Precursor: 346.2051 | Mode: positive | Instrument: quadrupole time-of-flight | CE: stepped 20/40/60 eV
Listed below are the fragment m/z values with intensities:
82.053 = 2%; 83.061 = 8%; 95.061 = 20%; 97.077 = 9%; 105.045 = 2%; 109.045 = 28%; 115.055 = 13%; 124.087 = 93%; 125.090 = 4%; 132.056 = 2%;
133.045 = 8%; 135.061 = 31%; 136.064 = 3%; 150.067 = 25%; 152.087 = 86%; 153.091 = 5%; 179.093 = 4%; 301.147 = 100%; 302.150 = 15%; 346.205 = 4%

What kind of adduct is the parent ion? [M+H]+
Elemental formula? C18H24FN5O
Identify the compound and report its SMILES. CN(C)C(CNC(=O)NC1CC1c1cccc(F)c1)c1cnn(C)c1
